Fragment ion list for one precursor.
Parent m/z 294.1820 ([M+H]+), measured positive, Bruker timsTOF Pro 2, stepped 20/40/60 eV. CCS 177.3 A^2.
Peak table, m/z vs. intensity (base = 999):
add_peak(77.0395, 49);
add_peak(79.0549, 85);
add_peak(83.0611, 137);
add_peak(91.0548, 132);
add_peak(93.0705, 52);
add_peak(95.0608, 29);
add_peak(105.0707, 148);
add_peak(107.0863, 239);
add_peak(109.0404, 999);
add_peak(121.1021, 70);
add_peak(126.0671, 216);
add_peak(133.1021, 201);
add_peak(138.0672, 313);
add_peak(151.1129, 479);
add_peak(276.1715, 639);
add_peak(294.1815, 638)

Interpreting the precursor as [M+H]+ gives M = 294.1820 - 1.0073, i.e. 293.1747 Da.
Against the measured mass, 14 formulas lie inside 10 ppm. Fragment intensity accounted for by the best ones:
C8H23N9OS +0.3 ppm, 37%
C15H23N3O3 +2.7 ppm, 100%
C9H24N7O2P +6.2 ppm, 57%
C8H20FN9O2 +7.9 ppm, 57%
Note: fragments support C15H23N3O3 best. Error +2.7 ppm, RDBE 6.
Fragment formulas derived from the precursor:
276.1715 C15H22N3O2+, loss of water (H2O)
151.1129 C10H15O+, loss of C5H9N3O2
138.0672 C6H8N3O+, loss of C9H16O2
133.1021 C10H13+, loss of C5H11N3O3
126.0671 C5H8N3O+, loss of C10H16O2
109.0404 C5H5N2O+, loss of C10H19NO2
107.0863 C8H11+, loss of C7H13N3O3
105.0707 C8H9+, loss of C7H15N3O3
83.0611 C4H7N2+, loss of C11H17NO3
We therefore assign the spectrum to Cn1nccc1C(=O)NCC1CCC2(CCOCC2)C1O, a compound of formula C15H23N3O3.
